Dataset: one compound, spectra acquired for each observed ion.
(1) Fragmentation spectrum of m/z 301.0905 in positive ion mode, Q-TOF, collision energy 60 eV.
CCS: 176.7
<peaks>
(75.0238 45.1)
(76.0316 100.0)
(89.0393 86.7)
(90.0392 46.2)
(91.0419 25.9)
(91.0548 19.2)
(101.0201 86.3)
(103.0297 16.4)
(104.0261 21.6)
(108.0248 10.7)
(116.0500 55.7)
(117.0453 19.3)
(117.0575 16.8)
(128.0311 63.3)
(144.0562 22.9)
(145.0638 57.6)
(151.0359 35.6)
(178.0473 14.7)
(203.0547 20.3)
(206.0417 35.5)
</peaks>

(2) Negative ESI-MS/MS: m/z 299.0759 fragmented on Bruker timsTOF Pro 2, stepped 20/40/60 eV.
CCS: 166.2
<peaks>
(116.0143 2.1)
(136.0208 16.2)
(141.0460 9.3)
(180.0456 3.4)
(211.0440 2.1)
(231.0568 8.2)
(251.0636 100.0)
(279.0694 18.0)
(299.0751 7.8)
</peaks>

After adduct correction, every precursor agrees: 300.0832 from 301.0905 as [M+H]+; 300.0832 from 299.0759 as [M-H]-.
{"formula": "C15H10F2N4O", "fragments": "from the [M+H]+ precursor, 203.0547 C12H7F2N+; 144.0562 C8H6N3+; 128.0311 C6H4F2N+; 108.0248 C6H3FN+", "smiles": "O=C(Nc1ccc(F)cc1F)c1cccc(-n2ccnn2)c1"}
